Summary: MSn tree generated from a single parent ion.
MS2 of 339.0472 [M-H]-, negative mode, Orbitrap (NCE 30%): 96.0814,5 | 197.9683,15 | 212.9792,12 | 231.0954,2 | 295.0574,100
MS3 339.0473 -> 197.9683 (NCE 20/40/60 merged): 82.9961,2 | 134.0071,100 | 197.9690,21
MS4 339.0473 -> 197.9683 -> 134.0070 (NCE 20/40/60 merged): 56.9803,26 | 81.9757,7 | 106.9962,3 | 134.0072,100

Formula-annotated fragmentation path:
C14H15N2O4S2- -(C7H11NO2)-> C7H4NO2S2- -(O2S)-> C7H4NS-
Formula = C14H16N2O4S2
Smiles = CCC1C(C(=O)O)CCN1S(=O)(=O)c1cnc2ccsc2c1
